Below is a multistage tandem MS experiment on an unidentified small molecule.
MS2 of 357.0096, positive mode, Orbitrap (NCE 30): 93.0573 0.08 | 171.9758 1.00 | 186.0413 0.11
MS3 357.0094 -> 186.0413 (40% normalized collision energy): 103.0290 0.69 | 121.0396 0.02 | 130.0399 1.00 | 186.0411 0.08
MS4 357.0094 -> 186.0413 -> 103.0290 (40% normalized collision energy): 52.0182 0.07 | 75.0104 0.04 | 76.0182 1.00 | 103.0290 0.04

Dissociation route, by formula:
C14H10BrN6O+ -(C6H6BrN)-> C8H4N5O+ -(C2HN3O)-> C6H3N2+
adduct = [M+H]+
formula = C14H9BrN6O
smiles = N#Cc1ccc(NC(=O)Nc2ccccc2Br)c2n[nH]nc12
